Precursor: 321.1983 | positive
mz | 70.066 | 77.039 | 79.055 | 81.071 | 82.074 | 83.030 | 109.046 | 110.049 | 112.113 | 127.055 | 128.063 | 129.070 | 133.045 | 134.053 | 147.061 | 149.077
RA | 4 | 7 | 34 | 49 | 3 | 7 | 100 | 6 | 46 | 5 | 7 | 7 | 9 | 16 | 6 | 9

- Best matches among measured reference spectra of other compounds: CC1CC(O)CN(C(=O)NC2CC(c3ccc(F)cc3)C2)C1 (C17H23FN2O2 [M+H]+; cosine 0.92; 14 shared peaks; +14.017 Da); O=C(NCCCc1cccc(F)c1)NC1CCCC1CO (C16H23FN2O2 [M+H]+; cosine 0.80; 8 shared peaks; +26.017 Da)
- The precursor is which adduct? [M+H]+
- Formula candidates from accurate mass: C15H26F2N2O3 (-0.4 ppm), C18H25FN2O2 (+3.2 ppm), C11H22F2N8O (+8.0 ppm); 21 CHNOPSFCl formulas within 10 ppm
- Assigned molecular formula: C18H25FN2O2
- Are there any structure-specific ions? 109.046 = fluorobenzyl; 77.039 = phenyl
- Structure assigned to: 1-[(1-hydroxycyclopentyl)methyl]-1-methyl-3-[(1r,3r)-3-(4-fluorophenyl)cyclobutyl]urea
- What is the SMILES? CN(CC1(O)CCCC1)C(=O)NC1CC(c2ccc(F)cc2)C1
- Instrument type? Bruker timsTOF Pro 2
- Collision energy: 60 eV
- CCS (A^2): 185.9
